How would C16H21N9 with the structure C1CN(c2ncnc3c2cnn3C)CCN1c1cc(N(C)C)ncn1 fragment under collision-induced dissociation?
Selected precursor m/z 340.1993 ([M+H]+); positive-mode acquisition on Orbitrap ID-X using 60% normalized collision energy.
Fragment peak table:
44.0495;8 <C2H6N+> | 70.0650;7 <C4H8N+> | 95.0603;13 | 133.0508;8 <C6H5N4+> | 138.1027;2 | 149.0822;5 <C7H9N4+> |
151.0614;2 | 165.1135;77 <C8H13N4+> | 174.0776;3 <C8H8N5+> | 176.0931;70 <C8H10N5+> | 191.1291;27 <C10H15N4+> | 202.1088;100 <C10H12N5+>
